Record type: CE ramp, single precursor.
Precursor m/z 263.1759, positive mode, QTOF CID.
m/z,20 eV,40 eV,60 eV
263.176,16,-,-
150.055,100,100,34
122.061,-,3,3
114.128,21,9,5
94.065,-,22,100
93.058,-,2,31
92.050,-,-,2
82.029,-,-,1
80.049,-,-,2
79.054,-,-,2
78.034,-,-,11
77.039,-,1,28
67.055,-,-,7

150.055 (C8H8NO2+) is most intense at low collision energy but is overtaken by 94.065 (C6H8N+) at high collision energy.
Q: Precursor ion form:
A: [M+H]+
Q: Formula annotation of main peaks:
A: 150.055 C8H8NO2+, 114.128 C7H16N+, 94.065 C6H8N+, 93.058 C6H7N+, 78.034 C5H4N+
Q: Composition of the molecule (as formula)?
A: C15H22N2O2
Q: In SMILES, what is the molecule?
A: Cc1cc(C)c(C(=O)N2CCCCCCC2)c(=O)[nH]1
